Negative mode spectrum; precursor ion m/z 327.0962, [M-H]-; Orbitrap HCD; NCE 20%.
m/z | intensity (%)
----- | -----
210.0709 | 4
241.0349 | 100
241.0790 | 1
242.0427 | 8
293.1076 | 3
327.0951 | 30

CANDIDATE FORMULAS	C13H17F5N2S (+0.7 ppm), C10H16ClF3N6O (+2.6 ppm), C18H17FN2OS (-3.3 ppm), C18H14F2N2O2 (+3.5 ppm); 39 CHNOPSFCl formulas within 5 ppm
FORMULA	C18H17FN2OS
FRAGMENTS	210.0709 C14H9FN-
SMILES	CC(=O)NCCSc1c(-c2ccc(F)cc2)[nH]c2ccccc12
